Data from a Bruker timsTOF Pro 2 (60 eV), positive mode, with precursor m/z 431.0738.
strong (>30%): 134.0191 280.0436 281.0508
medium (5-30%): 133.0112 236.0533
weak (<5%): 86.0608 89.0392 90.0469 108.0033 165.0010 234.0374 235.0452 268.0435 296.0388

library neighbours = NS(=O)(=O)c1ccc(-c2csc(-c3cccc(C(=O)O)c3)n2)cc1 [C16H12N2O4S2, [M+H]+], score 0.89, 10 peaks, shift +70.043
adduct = [M+H]+
candidate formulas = C20H18N2O5S2 (+1.9 ppm), C15H22Cl2F2N4S2 (+8.0 ppm), C13H23Cl2F3N2O4S (-9.9 ppm); 330 CHNOPSFCl formulas within 10 ppm
formula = C20H18N2O5S2
fragments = 280.0436 C16H10NO2S+; 236.0533 C15H10NS+; 234.0374 C15H8NS+; 89.0392 C7H5+
smiles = O=C(O)c1cccc(-c2nc(-c3ccc(S(=O)(=O)N4CCOCC4)cc3)cs2)c1
